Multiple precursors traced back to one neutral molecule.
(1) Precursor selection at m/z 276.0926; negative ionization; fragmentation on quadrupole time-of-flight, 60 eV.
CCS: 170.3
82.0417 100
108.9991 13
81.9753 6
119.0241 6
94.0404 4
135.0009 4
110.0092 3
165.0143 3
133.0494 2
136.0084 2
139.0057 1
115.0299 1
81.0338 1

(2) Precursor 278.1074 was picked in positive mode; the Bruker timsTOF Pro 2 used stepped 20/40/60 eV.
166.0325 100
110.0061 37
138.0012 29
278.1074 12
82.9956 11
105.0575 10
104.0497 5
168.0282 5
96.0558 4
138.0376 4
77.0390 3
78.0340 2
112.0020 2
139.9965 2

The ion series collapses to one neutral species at 277.0999 from 276.0926 as [M-H]-, 277.1001 from 278.1074 as [M+H]+.
- Identify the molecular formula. C12H15N5OS
- Can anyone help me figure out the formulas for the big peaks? from the [M+H]+ precursor, 166.0325 C8H8NOS+, 138.0376 C7H8NS+, 138.0012 C6H4NOS+, 110.0061 C5H4NS+, 96.0558 C4H6N3+
- Output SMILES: CCSc1ccc(C(=O)NCCc2nnc[nH]2)cn1
